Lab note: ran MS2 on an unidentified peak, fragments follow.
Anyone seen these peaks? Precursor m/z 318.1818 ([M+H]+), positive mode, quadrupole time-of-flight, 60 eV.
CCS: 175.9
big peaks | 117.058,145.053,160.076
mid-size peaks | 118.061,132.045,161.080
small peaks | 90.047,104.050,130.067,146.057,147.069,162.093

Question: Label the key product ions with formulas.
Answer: 160.076 C10H10NO+, 145.053 C9H7NO+, 117.058 C8H7N+
Question: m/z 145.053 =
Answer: C9H7NO+
Question: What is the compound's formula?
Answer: C17H23N3O3
Question: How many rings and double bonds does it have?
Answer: 8
Question: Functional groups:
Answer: amide, methoxy, tertiary amine, benzene ring, indole, morpholine
Question: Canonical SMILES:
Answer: COc1ccc2c(ccn2CC(=O)NCCN2CCOCC2)c1
